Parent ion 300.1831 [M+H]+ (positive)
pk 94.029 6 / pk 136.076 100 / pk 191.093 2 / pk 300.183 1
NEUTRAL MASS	299.1746
FORMULA	C16H21N5O
RDBE	9
SMILES	CC(C)n1cccc1C(=O)N1CCN(c2ncccn2)CC1
NAME	2-{4-[1-(propan-2-yl)-1H-pyrrole-2-carbonyl]piperazin-1-yl}pyrimidine
INSTRUMENT	Bruker timsTOF Pro 2
COLLISION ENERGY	20 eV
